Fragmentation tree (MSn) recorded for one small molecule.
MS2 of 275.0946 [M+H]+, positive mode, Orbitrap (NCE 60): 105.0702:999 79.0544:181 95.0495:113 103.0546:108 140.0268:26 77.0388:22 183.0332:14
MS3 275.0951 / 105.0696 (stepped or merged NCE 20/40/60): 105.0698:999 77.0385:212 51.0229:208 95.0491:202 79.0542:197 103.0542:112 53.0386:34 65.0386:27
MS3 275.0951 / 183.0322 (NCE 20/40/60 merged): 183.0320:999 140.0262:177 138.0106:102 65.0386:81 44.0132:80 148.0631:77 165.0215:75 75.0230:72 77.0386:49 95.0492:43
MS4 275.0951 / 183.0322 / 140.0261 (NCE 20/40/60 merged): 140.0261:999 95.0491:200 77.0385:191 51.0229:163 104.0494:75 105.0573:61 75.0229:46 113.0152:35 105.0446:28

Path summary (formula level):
C15H16ClN2O+, minus C7H7ClN2O gives C8H9+
C15H16ClN2O+, minus C7H8 gives C8H8ClN2O+, minus CHNO gives C7H7ClN+
1. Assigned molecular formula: C15H15ClN2O
2. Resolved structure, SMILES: Cc1ccccc1CNc1cc(C(N)=O)ccc1Cl
3. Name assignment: 4-chloro-3-{[(2-methylphenyl)methyl]amino}benzamide
